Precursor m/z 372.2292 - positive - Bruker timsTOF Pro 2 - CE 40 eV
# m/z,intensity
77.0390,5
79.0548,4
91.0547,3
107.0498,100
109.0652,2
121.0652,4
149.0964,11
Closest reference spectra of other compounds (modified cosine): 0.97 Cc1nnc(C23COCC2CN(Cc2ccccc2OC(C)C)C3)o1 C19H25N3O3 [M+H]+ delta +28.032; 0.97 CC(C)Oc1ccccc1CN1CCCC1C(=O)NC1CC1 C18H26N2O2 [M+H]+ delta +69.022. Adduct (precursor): [M+H]+. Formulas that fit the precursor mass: C21H29N3O3 (+2.8 ppm), C13H34ClN7OS (-4.0 ppm), C26H29NO (-8.1 ppm), C18H31ClFN5 (-8.8 ppm); 41 CHNOPSFCl formulas within 10 ppm. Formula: C21H29N3O3. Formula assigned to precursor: C21H30N3O3+. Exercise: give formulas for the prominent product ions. 149.0964 C10H13O+; 107.0498 C7H7O+; 77.0390 C6H5+. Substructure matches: methoxy; tertiary amine; benzene ring; piperidine. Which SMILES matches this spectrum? c1(C2CC2)noc(C2(OC)CCN(Cc3ccccc3OC(C)C)CC2)n1.
